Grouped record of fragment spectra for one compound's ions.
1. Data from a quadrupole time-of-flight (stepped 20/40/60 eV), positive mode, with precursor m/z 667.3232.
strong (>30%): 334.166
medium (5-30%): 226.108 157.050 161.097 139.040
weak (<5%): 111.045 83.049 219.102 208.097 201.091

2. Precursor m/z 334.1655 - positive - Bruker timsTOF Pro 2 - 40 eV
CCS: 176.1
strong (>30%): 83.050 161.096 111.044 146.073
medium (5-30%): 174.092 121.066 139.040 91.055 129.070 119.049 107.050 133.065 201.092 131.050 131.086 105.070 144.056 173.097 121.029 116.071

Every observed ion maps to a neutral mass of 333.1580 from 667.3232 as [2M+H]+; 333.1582 from 334.1655 as [M+H]+.
{"formula": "C18H23NO5", "fragments": "from the [2M+H]+ precursor, 334.166 C18H24NO5+; 226.108 C11H16NO4+; 161.097 C11H13O+; 157.050 C7H9O4+; 139.040 C7H7O3+", "smiles": "COc1ccc(C2CCCN2C(=O)C2=CC(O)C(O)C(O)C2)cc1"}
